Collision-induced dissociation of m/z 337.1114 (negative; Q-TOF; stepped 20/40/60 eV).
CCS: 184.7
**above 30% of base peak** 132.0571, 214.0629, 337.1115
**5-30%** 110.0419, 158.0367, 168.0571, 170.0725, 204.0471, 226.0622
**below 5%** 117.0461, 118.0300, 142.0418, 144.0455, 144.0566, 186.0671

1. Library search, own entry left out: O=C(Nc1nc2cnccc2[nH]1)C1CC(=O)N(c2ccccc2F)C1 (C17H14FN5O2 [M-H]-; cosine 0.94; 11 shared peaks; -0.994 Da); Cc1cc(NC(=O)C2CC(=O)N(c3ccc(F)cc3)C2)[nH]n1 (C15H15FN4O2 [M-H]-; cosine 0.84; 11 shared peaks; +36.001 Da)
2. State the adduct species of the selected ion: [M-H]-
3. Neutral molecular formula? C18H15FN4O2
4. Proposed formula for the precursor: C18H14FN4O2-
5. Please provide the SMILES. O=C(Nc1nc2ccccc2[nH]1)C1CC(=O)N(c2ccccc2F)C1
